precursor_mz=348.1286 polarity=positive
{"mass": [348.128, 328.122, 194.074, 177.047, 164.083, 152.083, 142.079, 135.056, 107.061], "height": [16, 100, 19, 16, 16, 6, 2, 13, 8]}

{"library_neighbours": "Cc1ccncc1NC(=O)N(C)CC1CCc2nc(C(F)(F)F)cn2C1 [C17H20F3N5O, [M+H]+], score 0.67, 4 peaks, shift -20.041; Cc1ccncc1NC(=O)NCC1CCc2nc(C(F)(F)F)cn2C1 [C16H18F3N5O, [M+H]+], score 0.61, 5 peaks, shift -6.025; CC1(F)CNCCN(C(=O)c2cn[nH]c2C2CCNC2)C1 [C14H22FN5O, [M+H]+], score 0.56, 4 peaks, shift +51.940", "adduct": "[M+H]+", "formula": "C18H19ClFN3O", "fragments": "328.122 C18H19ClN3O+, 164.083 C8H10N3O+, 135.056 C7H7N2O+", "smiles": "CC(C(=O)N1CCC(F)(c2ccccc2Cl)CC1)c1ncccn1", "instrument": "Bruker timsTOF Pro 2", "collision_energy": "20 eV", "ccs": "177.0"}
